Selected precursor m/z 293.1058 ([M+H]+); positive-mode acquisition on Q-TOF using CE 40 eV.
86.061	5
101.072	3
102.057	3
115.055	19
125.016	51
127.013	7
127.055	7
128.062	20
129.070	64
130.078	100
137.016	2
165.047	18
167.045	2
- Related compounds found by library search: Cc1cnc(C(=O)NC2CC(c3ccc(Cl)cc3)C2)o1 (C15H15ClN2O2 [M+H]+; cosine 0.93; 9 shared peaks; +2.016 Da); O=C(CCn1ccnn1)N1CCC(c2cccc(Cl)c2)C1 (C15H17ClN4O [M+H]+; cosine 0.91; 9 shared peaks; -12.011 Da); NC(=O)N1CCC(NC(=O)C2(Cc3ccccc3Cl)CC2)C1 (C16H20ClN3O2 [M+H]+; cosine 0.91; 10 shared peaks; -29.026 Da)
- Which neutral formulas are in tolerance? C15H17ClN2O2 (+2.3 ppm), C11H21N2O3PS (-8.6 ppm), C12H21ClN2O2S (-9.3 ppm); 41 CHNOPSFCl formulas within 10 ppm
- Which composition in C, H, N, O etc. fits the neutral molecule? C15H17ClN2O2
- Identify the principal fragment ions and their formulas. 130.078 C10H10+, 129.070 C10H9+, 128.062 C10H8+, 125.016 C7H6Cl+, 115.055 C9H7+
- Which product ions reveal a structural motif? 125.016 = chlorobenzyl
- What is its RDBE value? 8
- Structure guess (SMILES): CN1C(=O)N(C2CC(c3ccc(Cl)cc3)C2)C(=O)C1C
